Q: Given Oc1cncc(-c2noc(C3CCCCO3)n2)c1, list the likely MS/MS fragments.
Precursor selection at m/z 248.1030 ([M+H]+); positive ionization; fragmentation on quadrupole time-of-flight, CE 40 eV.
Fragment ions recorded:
Strong: 121.040
Medium: 137.035,164.046
Weak: 93.045,85.065,248.104
Collision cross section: 162.2
